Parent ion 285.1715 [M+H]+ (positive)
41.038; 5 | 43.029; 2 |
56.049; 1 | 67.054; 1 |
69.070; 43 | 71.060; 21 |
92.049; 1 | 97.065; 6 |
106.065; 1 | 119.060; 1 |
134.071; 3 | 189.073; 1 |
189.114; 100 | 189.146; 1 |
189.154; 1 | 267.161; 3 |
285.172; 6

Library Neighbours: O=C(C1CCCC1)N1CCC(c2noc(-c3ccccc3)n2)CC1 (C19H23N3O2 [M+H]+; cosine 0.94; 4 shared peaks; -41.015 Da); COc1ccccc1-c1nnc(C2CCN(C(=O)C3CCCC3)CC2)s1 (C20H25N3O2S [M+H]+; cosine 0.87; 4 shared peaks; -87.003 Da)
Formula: C16H20N4O
Fragments: 189.114 C10H13N4+, 97.065 C6H9O+, 69.070 C5H9+, 41.038 C3H5+
Rdbe: 9
Smiles: CCc1nc(-c2ccccc2NC(=O)C2CCCC2)n[nH]1
Instrument: Orbitrap ID-X
Collision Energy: NCE 20/30/60 merged
